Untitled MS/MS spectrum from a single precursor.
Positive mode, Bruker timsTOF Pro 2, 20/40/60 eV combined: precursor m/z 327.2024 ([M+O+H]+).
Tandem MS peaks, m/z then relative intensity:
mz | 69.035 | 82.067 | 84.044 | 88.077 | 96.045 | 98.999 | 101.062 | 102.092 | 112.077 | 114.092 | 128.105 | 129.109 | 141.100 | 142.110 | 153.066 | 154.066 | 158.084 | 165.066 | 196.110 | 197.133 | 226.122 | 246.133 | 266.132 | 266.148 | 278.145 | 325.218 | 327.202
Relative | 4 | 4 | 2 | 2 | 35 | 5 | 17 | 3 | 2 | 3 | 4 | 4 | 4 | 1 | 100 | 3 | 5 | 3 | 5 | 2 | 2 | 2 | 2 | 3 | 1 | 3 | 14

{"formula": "C15H26N4O3", "smiles": "COC1CC(CN(C)Cc2cn(C)c(=O)n(C)c2=O)N(C)C1"}
